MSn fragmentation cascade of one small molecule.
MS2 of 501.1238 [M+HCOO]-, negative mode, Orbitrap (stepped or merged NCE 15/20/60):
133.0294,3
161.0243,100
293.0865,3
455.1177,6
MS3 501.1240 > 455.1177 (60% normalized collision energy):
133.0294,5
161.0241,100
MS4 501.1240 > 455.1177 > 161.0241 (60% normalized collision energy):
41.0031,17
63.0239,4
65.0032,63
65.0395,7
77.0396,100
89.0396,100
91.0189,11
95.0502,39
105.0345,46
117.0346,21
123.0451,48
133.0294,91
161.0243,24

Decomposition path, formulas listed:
C21H25O14- -(CH2O2)-> C20H23O12- -(C11H18O9)-> C9H5O3-
Q: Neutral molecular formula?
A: C20H24O12
Q: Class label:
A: Coumarins and derivatives / Coumarin glycosides
Q: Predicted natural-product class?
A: Shikimates and Phenylpropanoids; Coumarins
Q: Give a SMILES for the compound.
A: O=c1ccc2ccc(OC3OC(COC4OCC(O)(CO)C4O)C(O)C(O)C3O)cc2o1
Q: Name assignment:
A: apiosylskimmin
